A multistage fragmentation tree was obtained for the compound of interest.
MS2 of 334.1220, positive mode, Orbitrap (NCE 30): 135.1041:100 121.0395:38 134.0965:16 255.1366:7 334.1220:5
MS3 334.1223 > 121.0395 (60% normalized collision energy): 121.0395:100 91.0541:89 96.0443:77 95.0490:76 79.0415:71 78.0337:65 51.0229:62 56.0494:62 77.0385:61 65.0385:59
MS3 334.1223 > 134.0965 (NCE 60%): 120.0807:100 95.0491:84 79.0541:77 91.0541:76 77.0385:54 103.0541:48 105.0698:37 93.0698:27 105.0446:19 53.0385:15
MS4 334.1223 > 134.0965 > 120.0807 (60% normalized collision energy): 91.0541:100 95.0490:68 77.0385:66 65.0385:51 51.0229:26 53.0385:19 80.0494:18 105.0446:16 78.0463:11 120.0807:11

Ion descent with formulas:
C16H20N3O3S+ -(C10H15NO2S)-> C6H5N2O+
C16H20N3O3S+ -(C7H8N2O3S)-> C9H12N+ -(CH2)-> C8H10N+
{"adduct": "[M+H]+", "formula": "C16H19N3O3S", "smiles": "Cc1ccc(C)c(N(CC(=O)Nc2cccnc2)S(C)(=O)=O)c1", "name": "2-[2,5-dimethyl(methylsulfonyl)anilino]-N-(3-pyridinyl)acetamide"}
